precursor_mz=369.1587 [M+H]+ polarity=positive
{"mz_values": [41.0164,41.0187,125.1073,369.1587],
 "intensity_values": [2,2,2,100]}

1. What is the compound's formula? C19H21ClN6
2. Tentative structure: n1(Cc2cccc(Cl)c2)ncc2c(N3CC4CN(C)CC4C3)ncnc21
3. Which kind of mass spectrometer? Orbitrap ID-X
4. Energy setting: 20% (normalized)
